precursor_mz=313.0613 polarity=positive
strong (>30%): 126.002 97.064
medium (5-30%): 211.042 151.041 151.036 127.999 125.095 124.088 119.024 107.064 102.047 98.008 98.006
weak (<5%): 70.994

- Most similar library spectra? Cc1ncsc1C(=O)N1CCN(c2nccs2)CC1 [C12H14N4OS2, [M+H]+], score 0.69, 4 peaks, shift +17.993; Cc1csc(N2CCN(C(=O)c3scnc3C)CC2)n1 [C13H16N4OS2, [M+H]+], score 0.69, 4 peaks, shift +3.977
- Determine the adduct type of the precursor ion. [M+H-CH3OH]+
- what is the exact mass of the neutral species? 344.0806
- Chemical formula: C15H15F3N2O2S
- Count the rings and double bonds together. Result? 8
- Connectivity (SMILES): COCC(NC(=O)c1scnc1C)c1cccc(C(F)(F)F)c1
- Give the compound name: N-{2-methoxy-1-[3-(trifluoromethyl)phenyl]ethyl}-4-methyl-1,3-thiazole-5-carboxamide
- Which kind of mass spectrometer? Bruker timsTOF Pro 2
- Collision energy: 40 eV
- Collision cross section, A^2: 176.2
